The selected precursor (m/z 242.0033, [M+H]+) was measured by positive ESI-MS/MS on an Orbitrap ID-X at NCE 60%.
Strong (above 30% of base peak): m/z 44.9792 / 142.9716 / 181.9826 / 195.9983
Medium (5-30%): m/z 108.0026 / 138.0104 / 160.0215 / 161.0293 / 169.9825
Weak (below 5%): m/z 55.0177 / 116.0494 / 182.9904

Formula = C10H8ClNO2S
Smiles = O=C(O)CCc1nc2cc(Cl)ccc2s1
